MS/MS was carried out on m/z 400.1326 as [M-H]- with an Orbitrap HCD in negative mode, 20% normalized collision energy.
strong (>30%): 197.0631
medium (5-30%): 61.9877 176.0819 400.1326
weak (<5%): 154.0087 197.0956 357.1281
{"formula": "C20H23N3O4S", "rdbe": "11", "groups": "amide; sulfone; benzene ring; furan; pyrazole", "smiles": "CC(C)S(=O)(=O)c1ccc(CC(=O)NCc2ccc(-c3ccnn3C)o2)cc1"}
